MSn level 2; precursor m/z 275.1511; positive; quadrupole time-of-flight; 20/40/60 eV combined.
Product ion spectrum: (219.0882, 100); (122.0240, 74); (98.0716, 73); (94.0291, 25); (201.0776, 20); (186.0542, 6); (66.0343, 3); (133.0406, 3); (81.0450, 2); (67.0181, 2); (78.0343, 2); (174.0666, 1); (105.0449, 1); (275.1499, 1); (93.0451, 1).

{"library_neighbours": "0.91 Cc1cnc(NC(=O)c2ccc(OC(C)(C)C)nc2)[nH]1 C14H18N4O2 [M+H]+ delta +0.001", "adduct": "[M+H]+", "formula": "C14H18N4O2", "precursor_ion": "C14H19N4O2+", "fragments": "219.0882 C10H11N4O2+; 201.0776 C10H9N4O+; 122.0240 C6H4NO2+; 98.0716 C4H8N3+; 94.0291 C5H4NO+; 66.0343 C4H4N+", "groups": "amide, pyridine, pyrazole", "smiles": "Cc1cc(NC(=O)c2cccnc2O)n(C(C)(C)C)n1", "name": "N-(1-tert-butyl-3-methyl-1H-pyrazol-5-yl)-2-hydroxypyridine-3-carboxamide"}
